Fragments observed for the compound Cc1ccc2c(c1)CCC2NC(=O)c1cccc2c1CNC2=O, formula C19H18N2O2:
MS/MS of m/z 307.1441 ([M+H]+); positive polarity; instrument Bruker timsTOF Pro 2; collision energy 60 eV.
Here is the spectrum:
91.0539 100
131.0853 88
116.0621 73
132.0441 57
115.0535 46
129.0700 21
77.0389 11
